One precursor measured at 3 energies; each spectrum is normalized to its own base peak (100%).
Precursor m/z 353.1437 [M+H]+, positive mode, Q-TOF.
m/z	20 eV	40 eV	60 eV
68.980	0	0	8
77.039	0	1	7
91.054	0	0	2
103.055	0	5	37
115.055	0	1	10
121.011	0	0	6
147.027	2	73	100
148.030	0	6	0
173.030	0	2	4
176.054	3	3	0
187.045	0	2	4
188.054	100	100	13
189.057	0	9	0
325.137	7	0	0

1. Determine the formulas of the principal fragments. 188.054 C11H10NS+; 103.055 C8H7+
2. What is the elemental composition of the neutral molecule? C19H20N4OS
3. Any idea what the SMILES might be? n1c(-c2cccc(CNC(=O)CCC3(CCC#C)N=N3)c2)csc1C
